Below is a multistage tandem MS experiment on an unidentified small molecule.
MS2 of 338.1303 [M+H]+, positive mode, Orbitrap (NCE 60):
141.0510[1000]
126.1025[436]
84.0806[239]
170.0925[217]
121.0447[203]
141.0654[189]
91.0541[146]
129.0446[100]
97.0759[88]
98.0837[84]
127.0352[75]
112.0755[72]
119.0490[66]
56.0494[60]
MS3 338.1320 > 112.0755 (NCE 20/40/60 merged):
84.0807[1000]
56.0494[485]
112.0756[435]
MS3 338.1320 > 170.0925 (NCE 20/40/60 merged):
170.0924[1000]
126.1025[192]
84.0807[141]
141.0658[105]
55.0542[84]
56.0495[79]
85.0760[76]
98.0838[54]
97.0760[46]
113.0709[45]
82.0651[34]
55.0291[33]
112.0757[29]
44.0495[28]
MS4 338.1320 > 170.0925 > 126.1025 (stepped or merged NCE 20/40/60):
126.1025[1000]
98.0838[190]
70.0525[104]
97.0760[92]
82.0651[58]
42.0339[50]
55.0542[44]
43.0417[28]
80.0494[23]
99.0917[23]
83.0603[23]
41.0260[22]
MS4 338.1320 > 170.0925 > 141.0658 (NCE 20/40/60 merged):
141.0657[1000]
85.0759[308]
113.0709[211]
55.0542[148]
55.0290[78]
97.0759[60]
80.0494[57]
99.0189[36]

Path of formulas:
C16H18F2N3O3+ -(C10H8F2N2O2)-> C6H10NO+
C16H18F2N3O3+ -(C9H6F2O)-> C7H12N3O2+ -(CO2)-> C6H12N3+
C16H18F2N3O3+ -(C9H6F2O)-> C7H12N3O2+ -(CH3N)-> C6H9N2O2+
{"formula": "C16H17F2N3O3", "smiles": "c1ccc(CCC(=O)N2CCCC(c3n[nH]c(=O)o3)C2)c(F)c1F"}
